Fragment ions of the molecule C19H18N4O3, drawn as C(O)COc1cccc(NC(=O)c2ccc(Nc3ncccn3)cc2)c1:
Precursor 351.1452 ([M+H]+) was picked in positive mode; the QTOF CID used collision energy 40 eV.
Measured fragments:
- 5–30 %: 170.0722 [C10H8N3+] 172.0878 [C10H10N3+]
- > 30 %: 198.0673 [C11H8N3O+]
Collision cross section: 190.3
